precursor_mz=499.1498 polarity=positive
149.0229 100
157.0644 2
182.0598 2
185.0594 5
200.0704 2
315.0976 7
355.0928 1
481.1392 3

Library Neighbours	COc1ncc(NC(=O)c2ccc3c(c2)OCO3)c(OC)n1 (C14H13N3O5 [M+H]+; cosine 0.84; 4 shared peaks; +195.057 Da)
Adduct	[M+H]+
Formula	C28H22N2O7
Fragments	315.0976 C16H15N2O5+, 185.0594 C12H9O2+, 149.0229 C8H5O3+
Smiles	COc1cc(C=NNC(=O)COc2cccc3ccccc23)ccc1OC(=O)c1ccc2c(c1)OCO2
Instrument	Orbitrap ID-X
Collision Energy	30% (normalized)
